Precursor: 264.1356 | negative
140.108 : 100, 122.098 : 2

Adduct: [M-H]-
Formula: C13H19N3O3
Fragments: 140.108 C8H14NO-
Rdbe: 6
Smiles: CC1CCCC(C(=O)Nc2ccn(CC(=O)O)n2)C1
Name: 2-[3-(3-methylcyclohexaneamido)-1H-pyrazol-1-yl]acetic acid
Instrument: Bruker timsTOF Pro 2
Collision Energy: 40 eV
Ccs: 170.1
